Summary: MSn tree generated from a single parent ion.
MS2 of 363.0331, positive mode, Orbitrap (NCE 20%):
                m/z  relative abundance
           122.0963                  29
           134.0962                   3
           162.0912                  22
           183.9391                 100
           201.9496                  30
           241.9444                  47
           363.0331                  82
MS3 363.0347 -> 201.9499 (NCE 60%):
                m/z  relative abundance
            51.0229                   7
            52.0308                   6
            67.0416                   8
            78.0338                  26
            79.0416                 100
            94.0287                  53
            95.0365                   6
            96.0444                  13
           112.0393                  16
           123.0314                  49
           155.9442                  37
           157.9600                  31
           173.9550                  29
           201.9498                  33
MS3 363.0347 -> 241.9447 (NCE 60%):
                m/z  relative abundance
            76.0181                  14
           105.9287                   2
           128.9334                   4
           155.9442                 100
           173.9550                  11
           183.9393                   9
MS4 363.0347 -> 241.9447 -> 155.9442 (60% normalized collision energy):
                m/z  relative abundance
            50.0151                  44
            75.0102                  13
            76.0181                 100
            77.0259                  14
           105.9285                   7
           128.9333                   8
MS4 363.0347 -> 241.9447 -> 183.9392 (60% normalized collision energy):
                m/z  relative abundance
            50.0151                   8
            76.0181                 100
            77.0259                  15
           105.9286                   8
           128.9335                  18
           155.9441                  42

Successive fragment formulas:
C16H16BrN2O3+ -(C10H11NO)-> C6H5BrNO2+
C16H16BrN2O3+ -(C8H11N)-> C8H5BrNO3+ -(C3H2O3)-> C5H3BrN+
C16H16BrN2O3+ -(C8H11N)-> C8H5BrNO3+ -(C2H2O2)-> C6H3BrNO+
In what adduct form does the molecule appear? [M+H]+. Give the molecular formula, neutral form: C16H15BrN2O3. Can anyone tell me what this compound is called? [methyl(3-methylphenyl)carbamoyl]methyl 5-bromopyridine-3-carboxylate. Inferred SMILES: Cc1cccc(N(C)C(=O)COC(=O)c2cncc(Br)c2)c1.
